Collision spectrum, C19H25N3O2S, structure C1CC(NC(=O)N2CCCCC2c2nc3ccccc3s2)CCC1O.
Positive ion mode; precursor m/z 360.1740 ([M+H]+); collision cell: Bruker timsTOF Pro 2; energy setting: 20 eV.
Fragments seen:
Major [> 30 %]	219.0953 84.0807
Moderate [5–30 %]	136.0221
Minor [≤ 5 %]	221.0911
Collision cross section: 190.5
